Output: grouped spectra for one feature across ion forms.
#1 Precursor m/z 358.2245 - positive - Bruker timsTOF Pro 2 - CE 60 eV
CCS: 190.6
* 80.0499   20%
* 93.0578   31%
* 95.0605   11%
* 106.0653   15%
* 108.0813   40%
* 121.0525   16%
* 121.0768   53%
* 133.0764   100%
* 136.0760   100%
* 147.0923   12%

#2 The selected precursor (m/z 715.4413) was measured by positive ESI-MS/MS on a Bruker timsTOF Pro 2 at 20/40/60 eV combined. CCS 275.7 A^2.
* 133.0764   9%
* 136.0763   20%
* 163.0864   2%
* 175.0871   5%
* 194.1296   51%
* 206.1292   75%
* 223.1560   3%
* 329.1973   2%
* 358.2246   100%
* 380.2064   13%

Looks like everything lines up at 357.2172 from 358.2245 as [M+H]+, 357.2170 from 715.4413 as [2M+H]+ neutral.
Neutral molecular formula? C19H27N5O2. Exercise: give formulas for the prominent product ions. from the [2M+H]+ precursor, 358.2246 C19H28N5O2+, 206.1292 C11H16N3O+, 194.1296 C10H16N3O+, 136.0763 C8H10NO+, 133.0764 C8H9N2+. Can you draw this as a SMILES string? CC(C)c1[nH]ccc1C(=O)NCC1CCC(=O)N(C)C1c1cnn(C)c1.
